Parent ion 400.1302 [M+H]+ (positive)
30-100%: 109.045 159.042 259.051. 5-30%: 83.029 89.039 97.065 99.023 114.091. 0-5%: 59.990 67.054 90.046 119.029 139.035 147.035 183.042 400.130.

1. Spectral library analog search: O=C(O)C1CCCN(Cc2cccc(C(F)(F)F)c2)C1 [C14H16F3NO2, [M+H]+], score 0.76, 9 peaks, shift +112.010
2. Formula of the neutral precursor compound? C18H20F3N3O2S
3. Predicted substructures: amide; primary amine; benzene ring; thiazole; trifluoromethyl
4. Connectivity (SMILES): NC(C(=O)Nc1ncc(Cc2ccc(C(F)(F)F)cc2)s1)C1CCOCC1
5. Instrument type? Orbitrap ID-X, MSn scans merged into one pseudo-MS2
6. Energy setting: stepped or merged NCE 20/30/40/60
